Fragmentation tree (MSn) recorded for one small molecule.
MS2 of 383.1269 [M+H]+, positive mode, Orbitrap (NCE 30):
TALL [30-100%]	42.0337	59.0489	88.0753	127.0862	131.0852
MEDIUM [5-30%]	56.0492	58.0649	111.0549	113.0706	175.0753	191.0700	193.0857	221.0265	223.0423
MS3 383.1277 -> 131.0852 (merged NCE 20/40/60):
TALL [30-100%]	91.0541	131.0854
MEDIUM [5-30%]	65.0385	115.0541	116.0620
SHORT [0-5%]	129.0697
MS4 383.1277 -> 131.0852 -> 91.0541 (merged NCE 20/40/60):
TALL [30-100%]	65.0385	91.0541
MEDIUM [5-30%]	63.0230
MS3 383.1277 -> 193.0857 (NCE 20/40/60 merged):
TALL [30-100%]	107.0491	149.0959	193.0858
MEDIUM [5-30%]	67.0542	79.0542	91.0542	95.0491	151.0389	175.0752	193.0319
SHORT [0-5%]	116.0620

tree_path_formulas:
C17H23N2O6S+ -(C7H12N2O6S)-> C10H11+ -(C3H4)-> C7H7+
Formula: C17H22N2O6S
Smiles: COCCN1CN(S(=O)(=O)c2cc(C(=O)O)cc3c2CCCC3)CC1=O
